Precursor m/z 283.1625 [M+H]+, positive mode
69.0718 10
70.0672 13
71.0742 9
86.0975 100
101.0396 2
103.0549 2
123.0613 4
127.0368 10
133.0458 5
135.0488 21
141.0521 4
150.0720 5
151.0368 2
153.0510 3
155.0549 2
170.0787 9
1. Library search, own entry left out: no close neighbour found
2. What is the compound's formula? C15H20F2N2O
3. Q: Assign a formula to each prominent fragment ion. 170.0787 C9H10F2N+, 127.0368 C7H5F2+, 86.0975 C5H12N+, 70.0672 C4H8N+, 69.0718 C5H9+
4. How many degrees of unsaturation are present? 6
5. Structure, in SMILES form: CC(C)(C)C(N)C(=O)N1CCc2c(F)ccc(F)c2C1
6. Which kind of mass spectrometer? Bruker timsTOF Pro 2
7. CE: 60 eV
8. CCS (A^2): 166.9
